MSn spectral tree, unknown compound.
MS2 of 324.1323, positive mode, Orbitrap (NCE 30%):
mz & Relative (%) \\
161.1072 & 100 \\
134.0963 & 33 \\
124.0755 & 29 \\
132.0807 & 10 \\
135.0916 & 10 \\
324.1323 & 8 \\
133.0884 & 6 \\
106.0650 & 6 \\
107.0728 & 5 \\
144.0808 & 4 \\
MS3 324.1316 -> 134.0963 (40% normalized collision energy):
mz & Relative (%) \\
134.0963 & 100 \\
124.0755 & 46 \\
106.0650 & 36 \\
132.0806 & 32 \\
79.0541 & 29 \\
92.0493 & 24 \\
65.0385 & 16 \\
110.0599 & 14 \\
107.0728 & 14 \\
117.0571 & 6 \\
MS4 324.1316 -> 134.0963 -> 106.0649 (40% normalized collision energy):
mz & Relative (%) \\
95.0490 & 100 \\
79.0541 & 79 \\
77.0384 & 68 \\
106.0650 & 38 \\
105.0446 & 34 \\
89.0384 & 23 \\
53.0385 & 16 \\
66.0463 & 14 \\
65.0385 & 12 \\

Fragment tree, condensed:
C16H17F3N3O+ -(C7H5F3N2O)-> C9H12N+ -(C2H4)-> C7H8N+
ADDUCT: [M+H]+
FORMULA: C16H16F3N3O
NAME: 4-({1-[(6-methylpyridin-2-yl)methyl]azetidin-3-yl}oxy)-2-(trifluoromethyl)pyridine
SMILES: Cc1cccc(CN2CC(Oc3ccnc(C(F)(F)F)c3)C2)n1
